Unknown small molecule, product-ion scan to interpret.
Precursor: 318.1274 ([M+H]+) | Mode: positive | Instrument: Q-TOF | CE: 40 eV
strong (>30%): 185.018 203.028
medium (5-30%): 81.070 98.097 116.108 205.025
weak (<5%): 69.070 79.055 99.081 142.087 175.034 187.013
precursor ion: C16H20N3O2S+
fragments: 203.028 C10H7N2OS+; 185.018 C10H5N2S+; 116.108 C6H14NO+; 98.097 C6H12N+; 81.070 C6H9+
formula: C16H19N3O2S
rdbe: 9
smiles: O=C(Nc1csnc1-c1ccccc1)N1CCC(CO)CC1
